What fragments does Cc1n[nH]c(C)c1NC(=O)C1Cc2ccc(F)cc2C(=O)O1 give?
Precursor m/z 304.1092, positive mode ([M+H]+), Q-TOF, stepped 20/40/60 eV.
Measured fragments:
101.0386 (15, C8H5+), 110.0716 (29, C5H8N3+), 121.0451 (17, C8H6F+), 137.0401 (15, C8H6FO+), 138.0666 (21, C6H8N3O+), 149.0403 (44, C9H6FO+), 304.1099 (100, C15H15FN3O3+)
